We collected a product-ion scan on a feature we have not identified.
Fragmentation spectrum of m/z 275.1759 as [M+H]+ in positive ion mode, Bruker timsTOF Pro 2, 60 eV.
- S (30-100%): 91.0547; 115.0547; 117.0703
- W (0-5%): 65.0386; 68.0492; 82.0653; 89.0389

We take [M+H]+, so the intact neutral weighs 275.1759 - 1.0073 = 274.1686 Da.
For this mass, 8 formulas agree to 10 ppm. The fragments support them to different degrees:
C9H22N8S -0.7 ppm, 33%
C16H22N2O2 +1.8 ppm, 100%
C11H23ClN6 +4.9 ppm, 3%
C9H19FN8O +7.4 ppm, 33%
Most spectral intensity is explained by C16H22N2O2; it sits at +1.8 ppm with RDBE 7.
Subformula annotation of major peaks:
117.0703 C9H9+, loss of C7H14N2O2
115.0547 C9H7+, loss of C7H16N2O2
91.0547 C7H7+, loss of C9H16N2O2; benzyl/tropylium
82.0653 C5H8N+, loss of C11H15NO2
What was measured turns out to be C1(CC(N)=O)CCN(Cc2cccc3c2CCOC3)C1, i.e. C16H22N2O2.
